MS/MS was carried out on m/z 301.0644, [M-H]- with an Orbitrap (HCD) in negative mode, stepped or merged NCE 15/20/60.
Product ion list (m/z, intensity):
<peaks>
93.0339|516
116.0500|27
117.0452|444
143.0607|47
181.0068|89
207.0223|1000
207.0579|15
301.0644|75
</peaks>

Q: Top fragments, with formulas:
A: 207.0223 C9H7N2O2S-, 117.0452 C7H5N2-, 93.0339 C6H5O-
Q: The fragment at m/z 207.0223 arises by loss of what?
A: C6H6O
Q: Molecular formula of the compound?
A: C15H14N2O3S
Q: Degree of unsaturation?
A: 10
Q: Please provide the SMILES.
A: O=S(=O)(CCOc1ccccc1)c1nc2ccccc2[nH]1
